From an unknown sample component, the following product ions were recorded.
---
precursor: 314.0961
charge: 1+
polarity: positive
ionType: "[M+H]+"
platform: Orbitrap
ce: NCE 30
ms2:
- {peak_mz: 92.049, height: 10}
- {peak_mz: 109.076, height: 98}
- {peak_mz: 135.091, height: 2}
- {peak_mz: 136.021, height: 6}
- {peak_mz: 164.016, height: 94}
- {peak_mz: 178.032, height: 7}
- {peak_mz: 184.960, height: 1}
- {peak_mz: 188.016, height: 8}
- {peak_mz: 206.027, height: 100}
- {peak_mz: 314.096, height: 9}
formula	C16H15N3O2S
smiles	O=C(CC1Sc2ccccc2NC1=O)NCc1cccnc1
name	2-(3-oxo-3,4-dihydro-2H-1,4-benzothiazin-2-yl)-N-(3-pyridinylmethyl)acetamide
